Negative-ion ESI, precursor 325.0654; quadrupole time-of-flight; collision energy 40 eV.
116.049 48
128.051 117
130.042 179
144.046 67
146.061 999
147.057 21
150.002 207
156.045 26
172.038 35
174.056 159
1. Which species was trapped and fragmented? [M-H]-
2. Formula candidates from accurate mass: C15H8F2N6O (-0.3 ppm), C17H14N2O3S (+0.5 ppm), C8H19N6O2PS2 (-6.7 ppm), C15H11FN6S (-7.1 ppm), C13H16ClN4O2P (+8.4 ppm); 87 CHNOPSFCl formulas within 10 ppm
3. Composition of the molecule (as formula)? C17H14N2O3S
4. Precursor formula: C17H13N2O3S-
5. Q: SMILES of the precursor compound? c1(-c2ncc(C(=O)NC3c4ccccc4CC3O)s2)ccco1
6. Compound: 2-(furan-2-yl)-N-[(1S,2R)-2-hydroxy-2,3-dihydro-1H-inden-1-yl]-1,3-thiazole-5-carboxamide
